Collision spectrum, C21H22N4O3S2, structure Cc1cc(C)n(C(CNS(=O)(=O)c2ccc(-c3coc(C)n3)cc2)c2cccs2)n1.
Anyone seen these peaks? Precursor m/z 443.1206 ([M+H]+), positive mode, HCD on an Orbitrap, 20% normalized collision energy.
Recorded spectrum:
97.076 (1000) [C5H9N2+]  124.021 (87) [C6H6NS+]  125.029 (629) [C6H7NS+]  206.027 (25) [C10H8NO2S+]  208.043 (20)  222.022 (203) [C10H8NO3S+]  347.052 (512) [C16H15N2O3S2+]
